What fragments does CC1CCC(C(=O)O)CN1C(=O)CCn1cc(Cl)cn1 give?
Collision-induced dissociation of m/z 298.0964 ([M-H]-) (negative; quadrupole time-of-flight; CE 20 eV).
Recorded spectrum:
Abundant (> 30 %): 100.9912 142.0873 196.0981. Less abundant (5–30 %): 152.1085 254.1062 298.0978.
CCS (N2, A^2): 169.2
